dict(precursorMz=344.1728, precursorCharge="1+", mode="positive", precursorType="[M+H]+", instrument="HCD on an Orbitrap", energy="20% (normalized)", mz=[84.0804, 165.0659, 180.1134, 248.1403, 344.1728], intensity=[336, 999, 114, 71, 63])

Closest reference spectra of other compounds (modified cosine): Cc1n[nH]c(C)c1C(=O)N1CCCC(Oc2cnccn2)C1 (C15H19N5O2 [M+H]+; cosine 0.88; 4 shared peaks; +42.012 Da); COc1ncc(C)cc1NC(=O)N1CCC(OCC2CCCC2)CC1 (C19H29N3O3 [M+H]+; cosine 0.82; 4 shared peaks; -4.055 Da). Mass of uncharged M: 343.1644. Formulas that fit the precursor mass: C11H27Cl2N7O (+0.3 ppm), C14H30FNO3S2 (+1.2 ppm), C16H29Cl2F2N (+2.9 ppm), C17H21N5O3 (+3.2 ppm); 21 CHNOPSFCl formulas within 5 ppm. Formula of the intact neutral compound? C17H21N5O3. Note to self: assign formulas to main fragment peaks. 248.1403 C13H18N3O2+, 180.1134 C9H14N3O+, 165.0659 C8H9N2O2+, 84.0804 C5H10N+. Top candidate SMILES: Cc1ncn(CC(=O)N2CCCC(Oc3ncccn3)C2)c(=O)c1C.
